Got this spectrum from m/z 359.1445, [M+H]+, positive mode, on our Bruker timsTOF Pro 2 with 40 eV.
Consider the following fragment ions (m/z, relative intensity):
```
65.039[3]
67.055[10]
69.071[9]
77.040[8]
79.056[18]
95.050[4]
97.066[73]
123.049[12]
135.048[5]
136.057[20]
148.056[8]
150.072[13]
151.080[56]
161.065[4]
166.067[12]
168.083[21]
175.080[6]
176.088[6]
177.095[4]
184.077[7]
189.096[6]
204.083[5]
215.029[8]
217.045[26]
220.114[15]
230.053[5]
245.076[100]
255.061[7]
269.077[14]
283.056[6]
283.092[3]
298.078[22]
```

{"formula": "C16H23FN2O4S", "groups": "aniline nitrogen, sulfonamide, benzene ring, morpholine, aryl fluoride", "smiles": "CNS(=O)(=O)c1ccc(N2CC(C)OC3(CCOCC3)C2)c(F)c1"}
